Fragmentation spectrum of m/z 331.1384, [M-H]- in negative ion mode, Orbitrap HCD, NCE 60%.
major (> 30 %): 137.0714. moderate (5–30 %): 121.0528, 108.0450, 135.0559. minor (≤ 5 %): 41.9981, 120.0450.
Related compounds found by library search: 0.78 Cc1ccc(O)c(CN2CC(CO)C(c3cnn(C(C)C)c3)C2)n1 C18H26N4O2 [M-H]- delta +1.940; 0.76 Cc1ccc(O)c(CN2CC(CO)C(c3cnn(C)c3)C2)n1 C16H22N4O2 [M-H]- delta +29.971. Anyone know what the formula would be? C14H19F3N4O2. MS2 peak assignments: 137.0714 C7H9N2O-; 135.0559 C7H7N2O-; 108.0450 C6H6NO-. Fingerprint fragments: 41.9981 = cyanate. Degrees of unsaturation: 6. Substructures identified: tertiary amine, urea, pyridine, pyrrolidine, trifluoromethyl. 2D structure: Cc1c[nH]c(=O)c(CNC(=O)NC2CCN(CC(F)(F)F)C2)c1.
